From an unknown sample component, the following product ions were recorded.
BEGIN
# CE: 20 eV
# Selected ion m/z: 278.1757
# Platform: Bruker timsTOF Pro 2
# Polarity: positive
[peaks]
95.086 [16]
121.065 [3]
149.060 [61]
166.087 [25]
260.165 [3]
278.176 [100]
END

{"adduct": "[M+H]+", "formula": "C16H23NO3", "smiles": "COC(=O)c1ccc(CNC2CCCC2(C)CO)cc1", "name": "methyl 4-({[2-(hydroxymethyl)-2-methylcyclopentyl]amino}methyl)benzoate"}
